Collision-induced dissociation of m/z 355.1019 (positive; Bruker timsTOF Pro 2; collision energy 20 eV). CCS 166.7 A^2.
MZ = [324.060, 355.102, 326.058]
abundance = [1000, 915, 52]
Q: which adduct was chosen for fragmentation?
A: [M+H]+
Q: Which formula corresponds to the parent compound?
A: C16H23BrN2O2
Q: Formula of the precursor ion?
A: C16H24BrN2O2+
Q: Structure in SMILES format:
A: N(C)CC1CCCN1C(=O)CCc1cc(Br)ccc1OC
